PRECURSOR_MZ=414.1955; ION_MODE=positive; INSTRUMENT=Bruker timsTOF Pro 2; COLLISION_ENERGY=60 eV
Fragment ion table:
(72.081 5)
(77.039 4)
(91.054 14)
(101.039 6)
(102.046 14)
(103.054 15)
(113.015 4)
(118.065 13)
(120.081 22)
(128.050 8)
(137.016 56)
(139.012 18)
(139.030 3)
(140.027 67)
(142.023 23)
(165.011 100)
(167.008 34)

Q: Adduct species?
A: [M+H]+
Q: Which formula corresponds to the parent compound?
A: C23H28ClN3O2
Q: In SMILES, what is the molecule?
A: C(NC(=O)CC(NC(C)=O)c1ccc(Cl)cc1)C(c1ccccc1)N1CCCC1
